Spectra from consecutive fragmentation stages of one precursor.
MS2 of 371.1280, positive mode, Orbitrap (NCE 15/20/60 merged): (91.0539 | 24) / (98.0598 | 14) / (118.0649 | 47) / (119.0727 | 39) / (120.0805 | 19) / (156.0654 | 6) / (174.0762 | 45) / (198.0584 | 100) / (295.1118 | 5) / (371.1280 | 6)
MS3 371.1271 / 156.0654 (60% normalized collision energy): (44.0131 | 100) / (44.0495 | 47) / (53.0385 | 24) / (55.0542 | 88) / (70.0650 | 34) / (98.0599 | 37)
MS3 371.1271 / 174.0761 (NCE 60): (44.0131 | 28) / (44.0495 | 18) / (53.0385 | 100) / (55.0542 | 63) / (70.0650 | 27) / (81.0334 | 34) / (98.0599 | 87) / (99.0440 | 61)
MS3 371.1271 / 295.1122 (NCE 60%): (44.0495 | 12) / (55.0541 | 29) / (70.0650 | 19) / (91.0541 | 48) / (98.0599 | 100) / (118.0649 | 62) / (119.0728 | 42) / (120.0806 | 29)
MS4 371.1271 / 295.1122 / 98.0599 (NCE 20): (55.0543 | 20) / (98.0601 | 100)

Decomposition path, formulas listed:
C16H23N2O6S+, minus C9H13NO3S gives C7H10NO3+
C16H23N2O6S+, minus C9H11NO2S gives C7H12NO4+
C16H23N2O6S+, minus C2H4O3 gives C14H19N2O3S+, minus C9H11NO2S gives C5H8NO+
{"adduct": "[M+H]+", "formula": "C16H22N2O6S", "smiles": "C1COCCC1(C(=O)O)C(=O)NC(C)c1cccc(NS(C)(=O)=O)c1"}
